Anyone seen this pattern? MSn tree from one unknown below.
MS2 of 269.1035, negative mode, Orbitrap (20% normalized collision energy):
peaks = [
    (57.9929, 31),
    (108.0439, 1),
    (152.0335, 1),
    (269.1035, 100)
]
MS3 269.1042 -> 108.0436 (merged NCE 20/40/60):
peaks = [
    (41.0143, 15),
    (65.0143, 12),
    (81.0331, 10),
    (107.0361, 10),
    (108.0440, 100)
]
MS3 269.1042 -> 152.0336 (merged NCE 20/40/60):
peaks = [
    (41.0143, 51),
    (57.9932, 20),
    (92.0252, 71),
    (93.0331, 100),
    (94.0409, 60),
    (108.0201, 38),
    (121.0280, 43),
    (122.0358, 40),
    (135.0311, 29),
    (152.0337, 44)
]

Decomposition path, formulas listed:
C14H13N4O2- -(C10H9O2)-> C4H4N4-
C14H13N4O2- -(C9H9)-> C5H4N4O2-
Which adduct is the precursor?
[M-H]-
Top-ranked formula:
C14H14N4O2
Deduced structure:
O=C(NO)c1cnc(NC2(c3ccccc3)CC2)nc1
